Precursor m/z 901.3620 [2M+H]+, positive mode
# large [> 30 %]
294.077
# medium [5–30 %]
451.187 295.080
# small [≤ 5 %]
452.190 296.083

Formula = C25H26N2O6
Smiles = CCOC(=O)C1CCCN(C(=O)c2cc(CN3C(=O)c4ccccc4C3=O)ccc2OC)C1
Instrument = Bruker timsTOF Pro 2
Collision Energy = 60 eV
Ccs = 284.8
